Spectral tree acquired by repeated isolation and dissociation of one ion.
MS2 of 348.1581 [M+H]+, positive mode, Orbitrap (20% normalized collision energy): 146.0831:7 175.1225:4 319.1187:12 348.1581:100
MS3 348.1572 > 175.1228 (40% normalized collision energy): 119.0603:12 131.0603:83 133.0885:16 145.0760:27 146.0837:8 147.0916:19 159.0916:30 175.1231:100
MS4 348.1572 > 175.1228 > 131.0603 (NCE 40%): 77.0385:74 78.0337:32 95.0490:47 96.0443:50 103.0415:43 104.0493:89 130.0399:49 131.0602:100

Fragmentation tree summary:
C17H23ClN5O+ -(C6H8ClN3O)-> C11H15N2+ -(C3H8)-> C8H7N2+
Formula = C17H22ClN5O
Smiles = CCN(CC)c1ccc(C=NNC(=O)c2c(Cl)c(C)nn2C)cc1
